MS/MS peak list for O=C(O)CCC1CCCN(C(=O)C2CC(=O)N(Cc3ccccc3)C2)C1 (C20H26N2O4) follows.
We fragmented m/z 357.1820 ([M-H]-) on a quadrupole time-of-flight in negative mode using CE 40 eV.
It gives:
109.016|9
138.093|10
156.103|100
166.087|20
166.123|27
172.077|15
178.124|18
180.138|9
194.118|84
200.071|41
206.119|12
357.183|20
Collision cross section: 194.4
